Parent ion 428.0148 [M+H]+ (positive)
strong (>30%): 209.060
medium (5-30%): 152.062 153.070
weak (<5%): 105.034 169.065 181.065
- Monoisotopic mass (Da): 427.0069
- Provide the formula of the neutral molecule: C20H14INO2
- Parent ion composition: C20H15INO2+
- Determine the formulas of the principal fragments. 209.060 C14H9O2+; 153.070 C12H9+; 152.062 C12H8+
- Diagnostic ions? 105.034 = benzoyl
- Ring/double-bond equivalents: 14
- SMILES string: C1(=O)c2ccccc2C(O)(c2ccccc2)N1c1ccc(I)cc1
- Instrument: Orbitrap ID-X
- Collision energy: 60% (normalized)
